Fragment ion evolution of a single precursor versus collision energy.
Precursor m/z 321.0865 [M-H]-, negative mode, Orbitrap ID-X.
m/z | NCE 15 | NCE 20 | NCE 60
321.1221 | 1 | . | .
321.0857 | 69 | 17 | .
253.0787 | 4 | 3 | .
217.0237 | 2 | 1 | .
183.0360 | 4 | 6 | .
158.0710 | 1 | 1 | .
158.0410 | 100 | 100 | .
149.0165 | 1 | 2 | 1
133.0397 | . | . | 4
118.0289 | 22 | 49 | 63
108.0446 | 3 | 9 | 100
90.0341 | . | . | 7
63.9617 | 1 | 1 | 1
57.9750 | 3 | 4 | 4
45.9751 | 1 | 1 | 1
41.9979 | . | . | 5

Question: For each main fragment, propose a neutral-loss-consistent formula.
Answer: 118.0289 C7H4NO-, 108.0446 C6H6NO-
Question: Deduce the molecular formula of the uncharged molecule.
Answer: C16H16F2N2OS
Question: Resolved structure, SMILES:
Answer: FC(F)Oc1ccccc1NC(=S)NCCc1ccccc1
